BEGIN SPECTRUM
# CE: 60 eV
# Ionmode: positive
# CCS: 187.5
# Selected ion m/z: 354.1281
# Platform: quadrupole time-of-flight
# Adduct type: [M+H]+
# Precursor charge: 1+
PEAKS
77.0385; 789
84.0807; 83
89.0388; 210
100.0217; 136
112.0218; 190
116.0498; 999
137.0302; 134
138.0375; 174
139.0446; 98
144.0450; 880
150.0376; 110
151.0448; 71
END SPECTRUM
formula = C19H19N3O2S
smiles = Cc1csc(C2CCCCN2C(=O)c2cc(-c3ccccc3)no2)n1
name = 2-(4-methyl-1,3-thiazol-2-yl)-1-(3-phenyl-1,2-oxazole-5-carbonyl)piperidine
